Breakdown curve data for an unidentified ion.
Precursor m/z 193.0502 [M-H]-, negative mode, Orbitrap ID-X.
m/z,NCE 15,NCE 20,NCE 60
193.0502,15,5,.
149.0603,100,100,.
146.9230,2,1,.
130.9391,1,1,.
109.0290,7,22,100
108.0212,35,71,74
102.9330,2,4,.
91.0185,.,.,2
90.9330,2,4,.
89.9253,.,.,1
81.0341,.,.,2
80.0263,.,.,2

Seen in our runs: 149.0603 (C9H9O2-) tops the low-energy scan, 109.0290 (C6H5O2-) tops the high-energy scan.
1. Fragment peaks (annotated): 149.0603 C9H9O2-, 109.0290 C6H5O2-, 108.0212 C6H4O2-
2. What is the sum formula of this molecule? C10H10O4
3. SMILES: CC1Oc2ccccc2OC1C(=O)O
